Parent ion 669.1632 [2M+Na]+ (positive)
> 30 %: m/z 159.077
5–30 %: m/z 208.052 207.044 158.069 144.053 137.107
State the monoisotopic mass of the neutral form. 323.0859. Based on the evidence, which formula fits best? C15H18ClN3OS. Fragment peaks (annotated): 158.069 C7H9N3Na+, 144.053 C6H7N3Na+. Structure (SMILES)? Cc1nnc(CS(=O)C(C)c2ccc(Cl)cc2)n1C1CC1. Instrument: Bruker timsTOF Pro 2. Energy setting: 60 eV. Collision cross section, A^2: 254.0.
